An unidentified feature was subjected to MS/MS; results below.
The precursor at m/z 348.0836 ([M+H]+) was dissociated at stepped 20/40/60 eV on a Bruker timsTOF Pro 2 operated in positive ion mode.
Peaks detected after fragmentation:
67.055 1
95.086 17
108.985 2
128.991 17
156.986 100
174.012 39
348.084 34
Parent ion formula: C15H20ClFNO3S+. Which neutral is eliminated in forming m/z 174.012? C8H14O2S. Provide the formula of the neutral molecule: C15H19ClFNO3S. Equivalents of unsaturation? 6. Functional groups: amide; benzene ring; aryl fluoride; aryl chloride. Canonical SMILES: CS(=O)(=O)CC1CCC(NC(=O)c2ccc(F)cc2Cl)CC1.
